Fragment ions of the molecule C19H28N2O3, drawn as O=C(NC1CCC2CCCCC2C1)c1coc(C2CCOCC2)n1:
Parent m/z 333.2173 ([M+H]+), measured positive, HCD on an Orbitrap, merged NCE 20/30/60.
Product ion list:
Mid: m/z 67.0542, 95.0854, 150.0550, 152.0706, 333.2173
High: m/z 81.0697, 197.0920
